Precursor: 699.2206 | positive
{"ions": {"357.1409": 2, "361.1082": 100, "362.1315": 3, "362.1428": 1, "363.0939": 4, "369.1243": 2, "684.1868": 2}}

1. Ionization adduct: [2M+Na]+
2. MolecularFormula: C13H18N6O3S
3. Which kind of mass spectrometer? Bruker timsTOF Pro 2
4. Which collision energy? 20 eV
5. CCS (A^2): 247.1
